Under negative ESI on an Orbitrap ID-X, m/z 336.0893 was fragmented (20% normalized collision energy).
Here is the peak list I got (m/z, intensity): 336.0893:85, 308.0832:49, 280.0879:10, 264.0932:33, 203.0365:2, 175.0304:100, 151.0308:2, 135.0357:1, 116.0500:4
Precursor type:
[M-H]-
Formula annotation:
C17H12FN5O2
Molecular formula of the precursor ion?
C17H11FN5O2-
Formula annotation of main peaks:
116.0500 C8H6N-
Compound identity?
7-FLUORO-N-(2-METHYLPHENYL)-4-OXO-4H,5H-[1,2,3]TRIAZOLO[1,5-A]QUINOXALINE-3-CARBOXAMIDE
Deduced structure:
Cc1ccccc1NC(=O)c1nnn2c1c(=O)[nH]c1cc(F)ccc12
